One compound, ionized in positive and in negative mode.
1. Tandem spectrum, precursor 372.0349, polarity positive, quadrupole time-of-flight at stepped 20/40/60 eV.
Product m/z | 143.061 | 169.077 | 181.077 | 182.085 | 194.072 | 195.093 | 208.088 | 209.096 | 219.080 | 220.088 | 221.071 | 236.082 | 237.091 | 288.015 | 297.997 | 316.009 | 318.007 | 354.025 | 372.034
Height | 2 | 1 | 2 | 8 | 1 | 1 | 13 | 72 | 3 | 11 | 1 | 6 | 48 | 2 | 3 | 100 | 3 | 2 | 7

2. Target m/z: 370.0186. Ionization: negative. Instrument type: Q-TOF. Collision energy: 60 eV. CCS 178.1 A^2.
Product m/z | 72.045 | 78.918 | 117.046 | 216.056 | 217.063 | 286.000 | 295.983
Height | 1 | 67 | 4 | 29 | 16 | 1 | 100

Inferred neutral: 371.0276 from 372.0349 as [M+H]+; 371.0259 from 370.0186 as [M-H]-
FORMULA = C17H14BrN3O2
FRAGMENTS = from the [M-H]- precursor, 295.983 C14H7BrN3-, 216.056 C14H6N3-, 117.046 C7H5N2-, 78.918 Br-
SMILES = CCC(=O)Nc1cc(Br)ccc1-c1nc2ccccc2nc1O
NAME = N-[5-bromo-2-(3-hydroxyquinoxalin-2-yl)phenyl]propanamide
